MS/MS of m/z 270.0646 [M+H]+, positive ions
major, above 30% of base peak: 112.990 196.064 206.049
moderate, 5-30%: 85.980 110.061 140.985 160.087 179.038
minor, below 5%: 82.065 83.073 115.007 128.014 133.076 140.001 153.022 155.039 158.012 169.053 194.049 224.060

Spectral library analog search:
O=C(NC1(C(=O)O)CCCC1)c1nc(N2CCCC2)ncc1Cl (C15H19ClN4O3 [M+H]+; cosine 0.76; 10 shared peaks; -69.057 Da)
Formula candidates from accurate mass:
C11H12ClN3O3 (+2.2 ppm), C10H12N3O4P (+2.9 ppm), C9H8F5N3O (-5.3 ppm); 27 CHNOPSFCl formulas within 10 ppm
Determine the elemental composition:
C11H12ClN3O3
Top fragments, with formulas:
206.049 C10H9ClN3+; 196.064 C9H11ClN3+; 112.990 C4H2ClN2+
Moieties:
carboxylic acid; amide; pyrimidine; aryl chloride
Output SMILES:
O=C(NC1(C(=O)O)CCCC1)c1ncncc1Cl
Instrument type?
Bruker timsTOF Pro 2
Which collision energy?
40 eV
